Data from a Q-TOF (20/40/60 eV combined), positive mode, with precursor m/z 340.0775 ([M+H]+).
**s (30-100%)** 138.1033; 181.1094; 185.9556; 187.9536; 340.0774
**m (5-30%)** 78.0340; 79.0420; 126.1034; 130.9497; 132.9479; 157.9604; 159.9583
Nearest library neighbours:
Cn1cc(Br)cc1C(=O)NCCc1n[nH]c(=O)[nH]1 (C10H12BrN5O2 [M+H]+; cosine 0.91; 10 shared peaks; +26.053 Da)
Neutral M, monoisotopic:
339.0695
Q: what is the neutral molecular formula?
C13H18BrN5O
Output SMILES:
Cn1cc(Br)cc1C(=O)NCc1nnc(C(C)C)n1C
